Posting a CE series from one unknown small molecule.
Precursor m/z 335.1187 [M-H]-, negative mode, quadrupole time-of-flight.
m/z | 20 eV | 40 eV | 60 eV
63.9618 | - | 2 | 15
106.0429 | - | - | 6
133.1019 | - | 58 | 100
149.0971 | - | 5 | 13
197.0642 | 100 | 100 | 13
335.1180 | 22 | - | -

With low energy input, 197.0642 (C10H13O2S-) is the prominent product ion; with high energy input, 133.1019 (C10H13-) is.
Formula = C15H20N4O3S
Smiles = S(=O)(=O)(Nc1c(C(N)=O)n[nH]c1C)c1ccc(CC(C)C)cc1
